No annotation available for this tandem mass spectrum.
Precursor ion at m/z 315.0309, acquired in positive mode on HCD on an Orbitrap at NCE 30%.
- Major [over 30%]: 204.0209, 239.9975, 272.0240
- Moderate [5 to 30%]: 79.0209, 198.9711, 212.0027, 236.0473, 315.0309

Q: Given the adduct [M+H]+, what is the neutral mass? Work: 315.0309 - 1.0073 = 314.0236 Da.
Searched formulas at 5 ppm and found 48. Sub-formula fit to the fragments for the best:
C9H7FN6O4S +0.9 ppm, 33%
C8H9ClF2N4O5 +2.1 ppm, 45%
C13H12Cl2N2O3 +3.6 ppm, 97%
C16H10O5S -4.0 ppm, 33%
C12H12ClN2O4P +4.1 ppm, 97%
Parsimony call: C13H12Cl2N2O3 (+3.6 ppm, RDBE 8) beats C12H12ClN2O4P, which covers the fragments equally but needs more heteroatom kinds.
The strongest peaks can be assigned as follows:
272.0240 C12H12Cl2NO2+, loss of isocyanic acid (CHNO)
239.9975 C11H8Cl2NO+, loss of C2H5NO2
236.0473 C12H11ClNO2+, loss of CH2ClNO
212.0027 C10H8Cl2N+, loss of C3H5NO3
204.0209 C11H7ClNO+, loss of C2H6ClNO2
Conclusion: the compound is COC(=O)C1=C(C)NC(=O)NC1c1c(Cl)cccc1Cl, formula C13H12Cl2N2O3.
